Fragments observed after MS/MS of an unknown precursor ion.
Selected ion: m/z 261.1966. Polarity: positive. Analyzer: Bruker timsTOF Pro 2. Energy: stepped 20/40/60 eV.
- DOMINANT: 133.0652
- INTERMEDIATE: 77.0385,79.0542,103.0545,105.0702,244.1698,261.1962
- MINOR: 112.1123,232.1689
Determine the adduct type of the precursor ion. [M+H]+. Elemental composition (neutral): C16H24N2O. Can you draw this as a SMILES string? CCc1ccc(C(=O)N2CCCC(C(C)N)C2)cc1.
